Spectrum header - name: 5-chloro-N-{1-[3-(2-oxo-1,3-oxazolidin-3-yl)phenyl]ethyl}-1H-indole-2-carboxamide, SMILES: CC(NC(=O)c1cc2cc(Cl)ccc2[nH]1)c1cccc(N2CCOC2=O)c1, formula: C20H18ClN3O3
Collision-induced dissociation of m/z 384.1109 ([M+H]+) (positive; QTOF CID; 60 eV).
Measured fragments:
130.066 999
118.066 895
131.074 871
117.058 771
104.063 713
103.055 484
91.055 432
146.097 424
CCS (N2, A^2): 191.3
